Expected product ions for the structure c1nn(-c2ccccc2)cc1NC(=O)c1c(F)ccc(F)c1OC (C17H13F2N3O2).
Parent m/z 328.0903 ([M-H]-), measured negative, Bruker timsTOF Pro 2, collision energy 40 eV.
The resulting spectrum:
```text
73.0090 / 5
93.0151 / 71
113.0210 / 100
143.0315 / 4
```
Ion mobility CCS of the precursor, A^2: 178.0
